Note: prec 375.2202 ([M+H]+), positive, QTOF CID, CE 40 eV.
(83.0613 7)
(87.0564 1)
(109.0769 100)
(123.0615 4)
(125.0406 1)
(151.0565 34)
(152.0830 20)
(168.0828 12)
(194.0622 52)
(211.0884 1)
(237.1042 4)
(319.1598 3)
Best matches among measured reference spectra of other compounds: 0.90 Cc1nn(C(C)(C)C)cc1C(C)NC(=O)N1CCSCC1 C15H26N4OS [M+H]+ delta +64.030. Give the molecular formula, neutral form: C20H27FN4O2. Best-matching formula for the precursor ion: C20H28FN4O2+. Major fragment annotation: 194.0622 C10H9FNO2+; 168.0828 C9H11FNO+; 151.0565 C9H8FO+. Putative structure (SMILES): Cc1nn(C(C)(C)C)cc1C(C)NC(=O)N1CCOc2cccc(F)c2C1.
